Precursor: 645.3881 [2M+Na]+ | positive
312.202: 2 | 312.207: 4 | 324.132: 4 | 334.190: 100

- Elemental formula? C19H25N3O
- Compound: 1-(4-methyl-1H-pyrrole-3-carbonyl)-4-[(4-methylphenyl)methyl]-1,4-diazepane
- Proposed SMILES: Cc1ccc(CN2CCCN(C(=O)c3c[nH]cc3C)CC2)cc1
- Instrument: Bruker timsTOF Pro 2
- Which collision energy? stepped 20/40/60 eV
- CCS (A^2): 247.9
